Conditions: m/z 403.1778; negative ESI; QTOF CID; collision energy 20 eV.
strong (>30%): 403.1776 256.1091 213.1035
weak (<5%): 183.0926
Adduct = [M-H]-
Candidate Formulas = C23H24N4O3 (+0.6 ppm), C15H28F4N4O2S (-4.5 ppm), C11H21F5N10O (+7.6 ppm), C28H24N2O (-9.4 ppm); 118 CHNOPSFCl formulas within 10 ppm
Formula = C23H24N4O3
Precursor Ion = C23H23N4O3-
Groups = amide; benzene ring; pyrazole
Smiles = CC(=O)Nc1ccc(CNC(=O)C2CCOC2c2cnn(-c3ccccc3)c2)cc1
